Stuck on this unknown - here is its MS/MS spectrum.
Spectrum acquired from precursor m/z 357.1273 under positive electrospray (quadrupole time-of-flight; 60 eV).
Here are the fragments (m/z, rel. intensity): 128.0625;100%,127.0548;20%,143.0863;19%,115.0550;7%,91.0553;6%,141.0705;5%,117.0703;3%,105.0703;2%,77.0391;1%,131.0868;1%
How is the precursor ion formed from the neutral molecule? [M+H]+. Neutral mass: 356.1195. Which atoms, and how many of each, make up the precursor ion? C19H21N2O3S+. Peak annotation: 115.0550 C9H7+, 91.0553 C7H7+. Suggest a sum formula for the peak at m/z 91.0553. C7H7+. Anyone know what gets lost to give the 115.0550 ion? C10H14N2O3S. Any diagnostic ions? 91.0553 = benzyl/tropylium. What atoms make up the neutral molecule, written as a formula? C19H20N2O3S. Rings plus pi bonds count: 11. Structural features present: benzene ring. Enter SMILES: c1cc(S(C)(=O)=O)ccc1-c1noc(-c2ccccc2CC(C)C)n1.
